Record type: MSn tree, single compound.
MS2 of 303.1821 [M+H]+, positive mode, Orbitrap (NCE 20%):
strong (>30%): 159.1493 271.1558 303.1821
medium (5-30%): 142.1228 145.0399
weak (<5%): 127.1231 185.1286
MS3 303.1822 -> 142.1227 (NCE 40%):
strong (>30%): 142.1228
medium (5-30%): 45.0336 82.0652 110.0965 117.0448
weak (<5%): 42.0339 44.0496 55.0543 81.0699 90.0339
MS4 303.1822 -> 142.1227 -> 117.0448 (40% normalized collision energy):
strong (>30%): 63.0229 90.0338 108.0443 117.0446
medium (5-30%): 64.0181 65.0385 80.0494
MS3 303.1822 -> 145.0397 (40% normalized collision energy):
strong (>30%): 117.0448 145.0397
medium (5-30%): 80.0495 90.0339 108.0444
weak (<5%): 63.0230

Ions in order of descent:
C16H23N4O2+ -(C8H7N3O)-> C8H16NO+
C16H23N4O2+ -(C8H18N2O)-> C8H5N2O+
From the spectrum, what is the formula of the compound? C16H22N4O2
Structure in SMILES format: COCC1(CNC(=O)c2c[nH]c3ncccc23)CCNCC1
